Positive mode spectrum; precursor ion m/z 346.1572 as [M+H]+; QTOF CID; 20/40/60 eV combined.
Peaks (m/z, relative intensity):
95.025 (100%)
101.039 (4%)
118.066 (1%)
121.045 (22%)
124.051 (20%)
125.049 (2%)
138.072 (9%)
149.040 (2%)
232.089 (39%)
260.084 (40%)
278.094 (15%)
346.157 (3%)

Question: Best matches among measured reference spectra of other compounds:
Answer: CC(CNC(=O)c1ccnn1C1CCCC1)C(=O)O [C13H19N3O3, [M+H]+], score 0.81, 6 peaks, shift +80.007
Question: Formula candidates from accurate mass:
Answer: C18H20FN3O3 (+3.1 ppm), C16H22F3N3S (+3.7 ppm), C26H19N (-5.3 ppm), C13H23N5O4S (+8.3 ppm); 58 CHNOPSFCl formulas within 10 ppm
Question: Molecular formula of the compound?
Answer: C18H20FN3O3
Question: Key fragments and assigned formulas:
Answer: 278.094 C13H13FN3O3+, 260.084 C13H11FN3O2+, 232.089 C12H11FN3O+, 138.072 C8H9FN+, 124.051 C5H6N3O+, 121.045 C8H6F+
Question: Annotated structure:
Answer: O=C(NCC(C(=O)O)c1ccc(F)cc1)c1ccnn1C1CCCC1
